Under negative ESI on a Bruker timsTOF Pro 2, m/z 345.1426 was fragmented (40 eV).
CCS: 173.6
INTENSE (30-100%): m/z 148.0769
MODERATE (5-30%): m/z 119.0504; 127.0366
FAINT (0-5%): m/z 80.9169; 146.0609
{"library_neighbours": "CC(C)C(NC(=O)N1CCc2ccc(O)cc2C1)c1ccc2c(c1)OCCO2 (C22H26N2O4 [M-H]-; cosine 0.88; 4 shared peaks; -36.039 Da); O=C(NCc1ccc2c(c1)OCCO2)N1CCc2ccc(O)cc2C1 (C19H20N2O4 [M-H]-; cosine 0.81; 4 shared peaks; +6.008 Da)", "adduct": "[M-H]-", "neutral_mass": "346.1493", "candidate_formulas": "C13H28ClFN2O3S (+1.6 ppm), C19H20F2N2O2 (+1.7 ppm), C12H28FN2O4PS (+2.1 ppm), C13H23ClN6O3 (-6.2 ppm); 66 CHNOPSFCl formulas within 10 ppm", "formula": "C19H20F2N2O2", "fragments": "148.0769 C9H10NO-; 127.0366 C7H5F2-; 119.0504 C8H7O-", "smiles": "CC(Cc1c(F)cccc1F)NC(=O)N1CCc2ccc(O)cc2C1", "name": "N-[1-(2,6-difluorophenyl)propan-2-yl]-7-hydroxy-1,2,3,4-tetrahydroisoquinoline-2-carboxamide"}
